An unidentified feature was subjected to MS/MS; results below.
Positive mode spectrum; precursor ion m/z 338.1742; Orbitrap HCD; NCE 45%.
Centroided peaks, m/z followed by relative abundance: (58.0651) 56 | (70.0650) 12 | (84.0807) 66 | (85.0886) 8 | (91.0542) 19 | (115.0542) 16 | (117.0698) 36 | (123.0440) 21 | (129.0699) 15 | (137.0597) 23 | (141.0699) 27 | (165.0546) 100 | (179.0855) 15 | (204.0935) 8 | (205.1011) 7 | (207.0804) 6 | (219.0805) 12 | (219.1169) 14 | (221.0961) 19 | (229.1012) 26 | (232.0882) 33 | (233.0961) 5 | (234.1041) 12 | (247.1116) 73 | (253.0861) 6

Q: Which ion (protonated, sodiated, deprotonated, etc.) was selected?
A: [M+H]+
Q: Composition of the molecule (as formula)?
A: C21H23NO3
Q: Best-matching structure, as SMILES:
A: CN(C)CCC=C1c2ccccc2COc2ccc(CC(=O)O)cc21
Q: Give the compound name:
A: Olopatadine
